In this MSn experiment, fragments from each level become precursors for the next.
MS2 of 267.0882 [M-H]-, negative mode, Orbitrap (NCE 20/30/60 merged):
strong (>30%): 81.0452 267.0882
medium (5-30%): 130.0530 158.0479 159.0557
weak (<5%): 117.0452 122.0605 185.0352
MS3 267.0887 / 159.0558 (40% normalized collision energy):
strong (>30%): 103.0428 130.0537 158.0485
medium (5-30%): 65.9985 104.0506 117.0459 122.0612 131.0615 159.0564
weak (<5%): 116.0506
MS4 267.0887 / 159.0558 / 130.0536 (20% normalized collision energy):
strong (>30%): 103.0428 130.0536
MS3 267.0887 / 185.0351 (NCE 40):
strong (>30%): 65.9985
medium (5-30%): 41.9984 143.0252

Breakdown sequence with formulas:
C14H11N4O2-, minus C5H4N2O gives C9H7N2O-, minus CHO gives C8H6N2-
C14H11N4O2-, minus C4H6N2 gives C10H5N2O2-
Suggest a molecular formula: C14H12N4O2
Output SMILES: Cc1[nH]ncc1C(=O)Nc1cccc(-c2cnco2)c1
